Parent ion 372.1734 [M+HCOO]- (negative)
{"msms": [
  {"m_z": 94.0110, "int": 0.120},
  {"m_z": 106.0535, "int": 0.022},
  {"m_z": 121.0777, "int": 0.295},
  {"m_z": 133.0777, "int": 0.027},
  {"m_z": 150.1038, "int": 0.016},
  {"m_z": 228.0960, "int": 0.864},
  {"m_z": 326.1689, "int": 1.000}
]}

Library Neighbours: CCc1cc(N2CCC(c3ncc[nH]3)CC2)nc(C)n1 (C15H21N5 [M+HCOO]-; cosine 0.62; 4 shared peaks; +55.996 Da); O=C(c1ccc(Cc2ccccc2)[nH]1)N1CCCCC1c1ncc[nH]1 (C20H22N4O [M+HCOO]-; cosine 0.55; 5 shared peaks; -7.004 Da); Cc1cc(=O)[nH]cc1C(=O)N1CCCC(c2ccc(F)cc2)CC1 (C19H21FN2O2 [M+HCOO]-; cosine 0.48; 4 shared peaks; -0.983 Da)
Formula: C16H23F2N3O2
Precursor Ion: C17H24F2N3O4-
Groups: amide, alcohol, piperidine, pyrazole
Smiles: C1(O)(C(F)(F)C(=O)N2CCC(c3ccn[nH]3)CC2)CCCCC1
Instrument: Bruker timsTOF Pro 2
Collision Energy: stepped 20/40/60 eV
Ccs: 180.1
